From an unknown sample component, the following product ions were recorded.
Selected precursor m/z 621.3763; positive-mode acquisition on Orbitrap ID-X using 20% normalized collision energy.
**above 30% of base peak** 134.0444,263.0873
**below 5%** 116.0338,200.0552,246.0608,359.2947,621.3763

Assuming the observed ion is [M+H]+, M is 621.3763 - 1.0073 = 620.3690 Da.
168 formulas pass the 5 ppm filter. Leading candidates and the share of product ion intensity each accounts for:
C25H50FN10O5P +0.5 ppm, 100%
C30H53FN2O10 +1.0 ppm, 100%
C33H52N2O9 +2.8 ppm, 100%
Coverage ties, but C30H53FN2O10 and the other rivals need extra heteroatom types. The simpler C33H52N2O9 is right (+2.8 ppm; RDBE 9).
Candidate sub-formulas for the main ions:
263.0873 C9H15N2O7+, loss of C24H38O2
134.0444 C4H8NO4+, loss of C29H45NO5
Pretty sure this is GSTO-IN-2, C33H52N2O9, SMILES CC(CCC(=O)O)C1CCC2C3CCC4CC(OC(=O)C(CC(=O)O)NC(=O)CCC(N)C(=O)O)CCC4(C)C3CCC12C.
